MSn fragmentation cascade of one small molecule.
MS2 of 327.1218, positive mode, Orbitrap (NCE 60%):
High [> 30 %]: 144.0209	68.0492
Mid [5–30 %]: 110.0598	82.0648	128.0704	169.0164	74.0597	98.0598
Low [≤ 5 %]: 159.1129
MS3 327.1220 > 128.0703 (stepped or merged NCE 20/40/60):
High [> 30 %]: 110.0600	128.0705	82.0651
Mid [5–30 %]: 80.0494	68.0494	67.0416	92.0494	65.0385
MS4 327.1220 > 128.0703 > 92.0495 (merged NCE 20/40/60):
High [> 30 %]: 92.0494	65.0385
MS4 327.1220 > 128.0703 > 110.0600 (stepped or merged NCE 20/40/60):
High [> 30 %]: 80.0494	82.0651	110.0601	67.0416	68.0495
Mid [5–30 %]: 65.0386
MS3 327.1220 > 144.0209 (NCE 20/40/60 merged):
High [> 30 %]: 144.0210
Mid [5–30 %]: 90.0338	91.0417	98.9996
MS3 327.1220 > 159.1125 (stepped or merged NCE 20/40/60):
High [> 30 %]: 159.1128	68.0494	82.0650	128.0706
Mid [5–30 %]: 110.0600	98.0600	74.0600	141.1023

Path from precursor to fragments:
C14H20ClN4O3+ -(C8H10ClN3O)-> C6H10NO2+ -(H4O2)-> C6H6N+
C14H20ClN4O3+ -(C8H10ClN3O)-> C6H10NO2+ -(H2O)-> C6H8NO+
C14H20ClN4O3+ -(C7H5ClN2O)-> C7H15N2O2+
Q: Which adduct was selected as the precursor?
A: [M+H]+
Q: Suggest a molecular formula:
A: C14H19ClN4O3
Q: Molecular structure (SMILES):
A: CNC(=O)CC1CN(C(=O)NCc2ncccc2Cl)CC1O
